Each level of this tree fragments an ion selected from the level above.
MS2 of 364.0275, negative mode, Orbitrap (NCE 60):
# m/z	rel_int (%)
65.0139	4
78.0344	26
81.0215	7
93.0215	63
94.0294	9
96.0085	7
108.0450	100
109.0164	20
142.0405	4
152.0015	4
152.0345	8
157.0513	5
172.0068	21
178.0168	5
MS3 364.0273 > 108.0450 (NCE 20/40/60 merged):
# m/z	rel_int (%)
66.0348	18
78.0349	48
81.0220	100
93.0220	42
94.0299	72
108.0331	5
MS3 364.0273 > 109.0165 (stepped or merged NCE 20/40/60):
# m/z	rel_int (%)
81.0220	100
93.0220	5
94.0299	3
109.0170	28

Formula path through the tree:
C14H11ClN5O3S- -(C8H5ClN4O2S)-> C6H6NO-
State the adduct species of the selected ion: [M-H]-. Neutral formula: C14H12ClN5O3S. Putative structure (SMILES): COc1cncc(S(=O)(=O)Nc2ccn(-c3ncccc3Cl)n2)c1.
